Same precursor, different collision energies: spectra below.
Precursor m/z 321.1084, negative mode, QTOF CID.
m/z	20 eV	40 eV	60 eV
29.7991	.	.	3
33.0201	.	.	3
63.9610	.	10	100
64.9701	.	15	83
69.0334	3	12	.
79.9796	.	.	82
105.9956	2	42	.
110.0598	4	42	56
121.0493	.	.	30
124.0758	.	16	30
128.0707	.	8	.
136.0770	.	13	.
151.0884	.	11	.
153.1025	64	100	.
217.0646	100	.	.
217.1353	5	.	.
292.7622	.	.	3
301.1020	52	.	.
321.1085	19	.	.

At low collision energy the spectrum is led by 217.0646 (C8H13N2O3S-); at high energy, 63.9610 (O2S-) takes over.
ADDUCT	[M-H]-
FRAGMENTS	301.1020 C13H18FN2O3S-; 217.0646 C8H13N2O3S-; 153.1025 C8H13N2O-; 136.0770 C8H10NO-; 124.0758 C7H10NO-; 110.0598 C6H8NO-; 79.9796 H2NO2S-; 64.9701 HO2S-
FORMULA	C13H20F2N2O3S
NAME	1-(2,2-difluorocyclobutyl)-N-[1-(3,5-dimethyl-1,2-oxazol-4-yl)propan-2-yl]methanesulfonamide
SMILES	Cc1noc(C)c1CC(C)NS(=O)(=O)CC1CCC1(F)F
